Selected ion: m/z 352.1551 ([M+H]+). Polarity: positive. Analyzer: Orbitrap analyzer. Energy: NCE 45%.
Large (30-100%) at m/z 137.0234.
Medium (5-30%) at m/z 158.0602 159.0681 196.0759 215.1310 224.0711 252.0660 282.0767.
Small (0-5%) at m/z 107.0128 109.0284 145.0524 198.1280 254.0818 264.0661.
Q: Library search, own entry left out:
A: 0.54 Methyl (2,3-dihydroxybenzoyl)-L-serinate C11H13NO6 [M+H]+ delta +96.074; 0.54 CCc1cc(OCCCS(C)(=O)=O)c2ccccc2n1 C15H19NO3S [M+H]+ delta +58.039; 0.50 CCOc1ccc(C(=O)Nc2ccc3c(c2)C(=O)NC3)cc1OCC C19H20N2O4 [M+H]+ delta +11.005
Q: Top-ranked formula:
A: C21H21NO4
Q: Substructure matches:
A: lactam, benzene ring
Q: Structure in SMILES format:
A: CCCCCN1C(=O)C2(COc3cc4c(cc32)OCO4)c2ccccc21
